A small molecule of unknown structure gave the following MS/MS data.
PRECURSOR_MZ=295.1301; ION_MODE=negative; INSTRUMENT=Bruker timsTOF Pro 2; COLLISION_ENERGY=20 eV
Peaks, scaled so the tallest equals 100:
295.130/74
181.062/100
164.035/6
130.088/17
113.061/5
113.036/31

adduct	[M-H]-
neutral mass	296.1372
precursor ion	C14H19N2O5-
fragments	181.062 C8H9N2O3-, 164.035 C8H6NO3-, 130.088 C6H12NO2-, 113.061 C6H9O2-, 113.036 C4H5N2O2-
formula	C14H20N2O5
rdbe	6
groups	carboxylic acid; amide; furan
smiles	CCCC(CNC(=O)C(C)NC(=O)c1ccco1)C(=O)O
name	2-({2-[(furan-2-yl)formamido]propanamido}methyl)pentanoic acid
